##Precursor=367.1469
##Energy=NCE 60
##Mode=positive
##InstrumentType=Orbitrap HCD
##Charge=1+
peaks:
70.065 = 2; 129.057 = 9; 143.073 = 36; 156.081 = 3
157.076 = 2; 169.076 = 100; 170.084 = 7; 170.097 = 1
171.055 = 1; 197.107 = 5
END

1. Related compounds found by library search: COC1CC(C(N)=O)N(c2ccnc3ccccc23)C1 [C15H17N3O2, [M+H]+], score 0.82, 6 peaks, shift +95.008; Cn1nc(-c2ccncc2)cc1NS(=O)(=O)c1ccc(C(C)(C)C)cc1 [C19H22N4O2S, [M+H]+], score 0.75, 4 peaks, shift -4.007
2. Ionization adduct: [M+H]+
3. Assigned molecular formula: C21H22N2O2S
4. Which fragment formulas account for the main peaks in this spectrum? 170.084 C11H10N2+, 169.076 C11H9N2+, 129.057 C9H7N+
5. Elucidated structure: Cc1ccc(S(=O)(=O)c2cnc3ccccc3c2N2CCCC2)cc1C
6. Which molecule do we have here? 3-(3,4-dimethylbenzenesulfonyl)-4-(pyrrolidin-1-yl)quinoline
